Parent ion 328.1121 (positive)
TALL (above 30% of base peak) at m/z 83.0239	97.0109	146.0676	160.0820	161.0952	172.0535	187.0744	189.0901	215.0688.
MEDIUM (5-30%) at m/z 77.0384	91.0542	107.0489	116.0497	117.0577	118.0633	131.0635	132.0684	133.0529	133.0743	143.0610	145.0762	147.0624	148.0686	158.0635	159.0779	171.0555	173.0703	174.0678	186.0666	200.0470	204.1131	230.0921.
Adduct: [M+H]+
Formula: C17H17N3O2S
Smiles: COc1cccc(-c2cc(NC(=O)Cc3cccs3)n(C)n2)c1
Name: N-[3-(3-methoxyphenyl)-1-methyl-1H-pyrazol-5-yl]-2-(thiophen-2-yl)acetamide
Instrument: Bruker timsTOF Pro 2
Collision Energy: 60 eV
Ccs: 182.6
